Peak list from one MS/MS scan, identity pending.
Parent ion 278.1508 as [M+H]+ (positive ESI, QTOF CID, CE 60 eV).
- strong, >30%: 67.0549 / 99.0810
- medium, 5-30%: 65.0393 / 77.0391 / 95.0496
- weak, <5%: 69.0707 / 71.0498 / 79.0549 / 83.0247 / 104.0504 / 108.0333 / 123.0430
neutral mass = 277.1426
precursor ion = C14H20N3O3+
fragments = 99.0810 C6H11O+, 95.0496 C6H7O+, 67.0549 C5H7+
formula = C14H19N3O3
rdbe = 7
groups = methoxy
smiles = CCCc1nc(-c2noc(C3(OC)CCCC3)n2)co1
